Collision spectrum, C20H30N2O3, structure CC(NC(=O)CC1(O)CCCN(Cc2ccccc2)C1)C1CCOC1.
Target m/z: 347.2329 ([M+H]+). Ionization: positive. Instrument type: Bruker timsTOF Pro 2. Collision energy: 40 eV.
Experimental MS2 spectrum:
> 30 % at m/z 91.0549 [C7H7+],186.1285 [C13H16N+].
5–30 % at m/z 96.0817 [C6H10N+],123.0690 [C7H9NO+],214.1230 [C14H16NO+],329.2225 [C20H29N2O2+].
≤ 5 % at m/z 120.0816 [C8H10N+],190.1235 [C12H16NO+].
CCS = 185.3
